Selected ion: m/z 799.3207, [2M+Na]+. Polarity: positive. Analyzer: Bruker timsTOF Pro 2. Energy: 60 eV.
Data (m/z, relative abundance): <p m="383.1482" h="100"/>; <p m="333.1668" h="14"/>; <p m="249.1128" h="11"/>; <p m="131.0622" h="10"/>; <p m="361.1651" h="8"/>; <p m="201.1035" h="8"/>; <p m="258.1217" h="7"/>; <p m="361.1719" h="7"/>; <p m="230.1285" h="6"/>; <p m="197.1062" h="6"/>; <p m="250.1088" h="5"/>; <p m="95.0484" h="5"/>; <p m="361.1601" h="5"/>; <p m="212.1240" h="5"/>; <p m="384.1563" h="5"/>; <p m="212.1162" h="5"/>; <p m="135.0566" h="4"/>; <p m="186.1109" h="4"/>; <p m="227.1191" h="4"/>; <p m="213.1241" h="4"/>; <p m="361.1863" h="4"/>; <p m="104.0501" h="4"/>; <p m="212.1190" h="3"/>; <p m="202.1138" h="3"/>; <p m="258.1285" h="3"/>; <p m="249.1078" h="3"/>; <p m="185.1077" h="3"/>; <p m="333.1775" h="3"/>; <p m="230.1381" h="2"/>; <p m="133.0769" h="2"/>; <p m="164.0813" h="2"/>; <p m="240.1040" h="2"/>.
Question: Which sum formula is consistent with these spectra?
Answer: C21H20N6O2
Question: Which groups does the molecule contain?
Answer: amide, lactam, benzene ring
Question: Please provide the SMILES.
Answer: O=C(Cn1nnc(-c2ccccc2)n1)N1c2ccccc2NC(=O)C12CCCC2
